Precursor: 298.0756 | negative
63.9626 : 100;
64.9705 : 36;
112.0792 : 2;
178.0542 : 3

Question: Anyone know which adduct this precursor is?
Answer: [M-H]-
Question: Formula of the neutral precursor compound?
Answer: C13H17NO5S
Question: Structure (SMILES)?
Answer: CCC1CN(S(=O)(=O)c2cccc(C(=O)O)c2)CCO1
Question: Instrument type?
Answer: Bruker timsTOF Pro 2
Question: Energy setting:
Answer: 60 eV
Question: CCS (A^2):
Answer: 170.3
